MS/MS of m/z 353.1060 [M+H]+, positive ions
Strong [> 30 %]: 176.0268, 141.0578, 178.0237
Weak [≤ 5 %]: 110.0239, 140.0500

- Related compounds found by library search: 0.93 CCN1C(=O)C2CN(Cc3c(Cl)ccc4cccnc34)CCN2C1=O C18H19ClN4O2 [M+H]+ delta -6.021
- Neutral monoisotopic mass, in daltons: 352.0979
- Proposed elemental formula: C20H17ClN2O2
- What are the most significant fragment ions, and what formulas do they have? 176.0268 C10H7ClN+; 141.0578 C10H7N+; 110.0239 C5H4NO2+
- Substructure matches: imide; benzene ring; pyridine; aryl chloride
- Annotation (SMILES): O=C1C2C3C=CC(CC3)C2C(=O)N1Cc1ccc(Cl)c2cccnc12
- Instrument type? Bruker timsTOF Pro 2
- CE: 60 eV
- CCS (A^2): 175.9
